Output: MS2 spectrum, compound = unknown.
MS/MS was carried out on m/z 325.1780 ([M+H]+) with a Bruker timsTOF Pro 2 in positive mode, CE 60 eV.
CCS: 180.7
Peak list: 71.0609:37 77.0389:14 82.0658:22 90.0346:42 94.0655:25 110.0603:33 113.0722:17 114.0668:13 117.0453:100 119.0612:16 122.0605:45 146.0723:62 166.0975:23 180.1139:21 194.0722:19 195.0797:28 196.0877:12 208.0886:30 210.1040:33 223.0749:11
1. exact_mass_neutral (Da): 324.1699
2. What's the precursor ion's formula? C17H21N6O+
3. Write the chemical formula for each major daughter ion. 146.0723 C8H8N3+, 117.0453 C7H5N2+, 90.0346 C6H4N+
4. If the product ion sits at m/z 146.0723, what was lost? C9H13N3O
5. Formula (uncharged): C17H20N6O
6. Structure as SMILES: Cc1nc(N2CCC(c3cc(O)nc(N(C)C)n3)C2)ccc1C#N
